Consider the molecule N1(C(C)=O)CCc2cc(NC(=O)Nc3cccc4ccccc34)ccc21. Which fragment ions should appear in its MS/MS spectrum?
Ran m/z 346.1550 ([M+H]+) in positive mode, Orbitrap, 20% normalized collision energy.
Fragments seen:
346.155[100](C21H20N3O2+) 144.081[66](C10H10N+) 177.102[17](C10H13N2O+) 203.081[9](C11H11N2O2+)
